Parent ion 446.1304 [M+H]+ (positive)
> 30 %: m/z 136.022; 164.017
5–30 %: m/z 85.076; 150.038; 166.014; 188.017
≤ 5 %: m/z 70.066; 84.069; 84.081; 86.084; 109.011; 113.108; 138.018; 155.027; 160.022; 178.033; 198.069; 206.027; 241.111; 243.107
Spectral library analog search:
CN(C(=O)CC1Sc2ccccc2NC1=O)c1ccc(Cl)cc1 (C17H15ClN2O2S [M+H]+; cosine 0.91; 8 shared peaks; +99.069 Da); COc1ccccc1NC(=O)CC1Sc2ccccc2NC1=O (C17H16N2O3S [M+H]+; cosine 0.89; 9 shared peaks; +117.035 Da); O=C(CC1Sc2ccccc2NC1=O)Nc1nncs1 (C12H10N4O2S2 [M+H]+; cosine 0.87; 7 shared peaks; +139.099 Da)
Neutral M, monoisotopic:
445.1227
Formula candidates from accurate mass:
C22H24ClN3O3S (+1.0 ppm), C20H26ClF2N3S2 (+1.5 ppm), C12H28Cl2F2N5O4P (+1.6 ppm), C17H25Cl2N7OS (+2.9 ppm), C33H16FN (-8.0 ppm); 258 CHNOPSFCl formulas within 10 ppm
What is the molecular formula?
C22H24ClN3O3S
How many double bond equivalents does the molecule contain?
12
SMILES:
O=C1Nc2ccccc2SC1CC(=O)N1CCN(CCOc2ccccc2Cl)CC1
Molecule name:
2-(2-{4-[2-(2-chlorophenoxy)ethyl]piperazin-1-yl}-2-oxoethyl)-3,4-dihydro-2H-1,4-benzothiazin-3-one
Instrument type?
Bruker timsTOF Pro 2
Energy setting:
60 eV
CCS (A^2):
196.8
